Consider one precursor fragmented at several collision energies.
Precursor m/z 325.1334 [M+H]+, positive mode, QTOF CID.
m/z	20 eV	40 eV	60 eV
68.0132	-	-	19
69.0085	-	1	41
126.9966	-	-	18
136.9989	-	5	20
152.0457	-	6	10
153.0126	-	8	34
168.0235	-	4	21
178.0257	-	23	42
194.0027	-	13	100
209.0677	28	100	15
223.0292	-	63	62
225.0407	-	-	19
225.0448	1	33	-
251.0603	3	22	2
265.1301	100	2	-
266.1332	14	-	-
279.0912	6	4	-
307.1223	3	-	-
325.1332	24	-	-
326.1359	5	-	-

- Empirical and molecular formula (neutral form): C14H20N4O3S
- Putative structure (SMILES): Cc1nc(SCCO)c2c(=O)n(C)c(=O)n(CC(C)C)c2n1
